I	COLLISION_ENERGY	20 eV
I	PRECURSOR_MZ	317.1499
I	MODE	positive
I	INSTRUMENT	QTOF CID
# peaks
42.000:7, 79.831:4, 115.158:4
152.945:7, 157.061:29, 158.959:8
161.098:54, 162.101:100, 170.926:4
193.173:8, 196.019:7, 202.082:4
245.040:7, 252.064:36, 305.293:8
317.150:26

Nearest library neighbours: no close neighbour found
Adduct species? [M+H]+
Mass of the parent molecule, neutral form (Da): 316.1423
What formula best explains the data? C17H20N2O4
RDB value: 9
Proposed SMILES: Cc1onc(CO)c1C(=O)NC1CC(C)(C)Oc2ccccc21
Compound: N-(2,2-dimethyl-3,4-dihydro-2H-1-benzopyran-4-yl)-3-(hydroxymethyl)-5-methyl-1,2-oxazole-4-carboxamide
